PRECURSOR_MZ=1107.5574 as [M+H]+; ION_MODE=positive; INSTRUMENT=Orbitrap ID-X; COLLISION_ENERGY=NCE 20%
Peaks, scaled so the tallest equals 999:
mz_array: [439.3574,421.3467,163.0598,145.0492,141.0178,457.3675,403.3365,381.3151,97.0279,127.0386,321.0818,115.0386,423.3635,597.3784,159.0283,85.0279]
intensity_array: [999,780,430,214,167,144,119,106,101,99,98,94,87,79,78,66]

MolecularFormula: C53H86O24. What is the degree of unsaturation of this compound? 11. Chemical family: Terpene glycosides. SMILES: CC1(C)CC2C3=CCC4C5(C)CCC(OC6OC(C(=O)O)C(O)C(O)C6OC6OC(CO)C(O)C(O)C6O)C(C)(CO)C5CCC4(C)C3(C)CCC2(C)C(OC2OCC(O)C(OC3OC(CO)C(O)C(O)C3O)C2O)C1O.
